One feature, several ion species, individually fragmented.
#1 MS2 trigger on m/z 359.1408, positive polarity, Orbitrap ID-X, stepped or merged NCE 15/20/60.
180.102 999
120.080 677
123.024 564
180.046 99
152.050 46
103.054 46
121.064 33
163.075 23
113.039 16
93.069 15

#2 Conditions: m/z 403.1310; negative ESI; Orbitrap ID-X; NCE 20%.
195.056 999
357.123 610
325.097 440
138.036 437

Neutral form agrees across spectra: 358.1335 from 359.1408 as [M+H]+, 358.1328 from 403.1310 as [M+HCOO]-.
{"formula": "C19H19FN2O4", "fragments": "from the [M+H]+ precursor, 180.102 C10H14NO2+; 180.046 C9H7FNO2+; 152.050 C8H7FNO+; 123.024 C7H4FO+; 120.080 C8H10N+", "smiles": "c1ccc(CC(NC(=O)CNC(=O)c2ccc(F)cc2)C(=O)OC)cc1"}
